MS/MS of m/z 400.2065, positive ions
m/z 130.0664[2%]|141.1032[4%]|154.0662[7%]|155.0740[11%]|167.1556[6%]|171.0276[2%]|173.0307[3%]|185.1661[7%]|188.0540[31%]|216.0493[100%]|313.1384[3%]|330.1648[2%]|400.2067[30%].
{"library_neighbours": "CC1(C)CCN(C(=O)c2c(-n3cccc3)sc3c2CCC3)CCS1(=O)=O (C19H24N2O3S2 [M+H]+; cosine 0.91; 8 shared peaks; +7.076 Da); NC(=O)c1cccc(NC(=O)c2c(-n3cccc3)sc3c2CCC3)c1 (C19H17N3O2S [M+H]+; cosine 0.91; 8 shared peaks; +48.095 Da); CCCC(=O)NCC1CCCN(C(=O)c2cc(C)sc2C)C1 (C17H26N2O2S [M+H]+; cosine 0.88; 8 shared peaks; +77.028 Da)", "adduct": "[M+H]+", "candidate_formulas": "C12H30N7O6P (-0.7 ppm), C22H29N3O2S (+2.9 ppm), C14H33N5O4S2 (+4.6 ppm), C27H29NS (-7.1 ppm), C17H38NO3PS2 (-9.6 ppm); 76 CHNOPSFCl formulas within 10 ppm", "formula": "C22H29N3O2S", "precursor_ion": "C22H30N3O2S+", "fragments": "216.0493 C12H10NOS+; 188.0540 C11H10NS+; 185.1661 C10H21N2O+; 167.1556 C10H19N2+; 141.1032 C7H13N2O+", "smiles": "CC(C)C(=O)NCC1CCCN(C(=O)c2c(-n3cccc3)sc3c2CCC3)C1", "instrument": "Bruker timsTOF Pro 2", "collision_energy": "20/40/60 eV combined", "ccs": "196.8"}
